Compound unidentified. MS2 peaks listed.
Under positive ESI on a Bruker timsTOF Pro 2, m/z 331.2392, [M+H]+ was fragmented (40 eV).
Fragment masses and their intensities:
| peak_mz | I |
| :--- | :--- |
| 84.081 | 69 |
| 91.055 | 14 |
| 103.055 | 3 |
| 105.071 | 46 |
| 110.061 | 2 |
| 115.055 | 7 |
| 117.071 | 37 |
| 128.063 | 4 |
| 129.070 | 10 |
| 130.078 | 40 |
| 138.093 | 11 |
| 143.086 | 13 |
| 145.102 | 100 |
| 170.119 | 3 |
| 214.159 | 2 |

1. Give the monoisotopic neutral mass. 330.2307
2. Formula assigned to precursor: C20H31N2O2+
3. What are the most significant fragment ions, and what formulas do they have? 145.102 C11H13+, 105.071 C8H9+, 84.081 C5H10N+
4. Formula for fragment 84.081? C5H10N+
5. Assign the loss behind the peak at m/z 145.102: C9H18N2O2
6. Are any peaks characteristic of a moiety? 91.055 = benzyl/tropylium, 84.081 = tetrahydropyridinium (piperidine type)
7. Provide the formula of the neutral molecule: C20H30N2O2
8. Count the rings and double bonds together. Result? 7
9. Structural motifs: amide, methoxy, secondary amine, benzene ring, piperidine
10. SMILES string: COCCC(=O)N1CCC(NC2CC(c3ccccc3C)C2)CC1
